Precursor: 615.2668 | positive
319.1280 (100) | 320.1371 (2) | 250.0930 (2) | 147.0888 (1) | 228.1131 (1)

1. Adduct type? [2M+Na]+
2. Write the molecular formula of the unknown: C15H16N6O
3. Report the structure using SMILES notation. O=C(c1n[nH]c2ccccc12)N1CCCC1Cn1ccnn1
4. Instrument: Bruker timsTOF Pro 2
5. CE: 40 eV
6. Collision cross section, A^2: 229.7
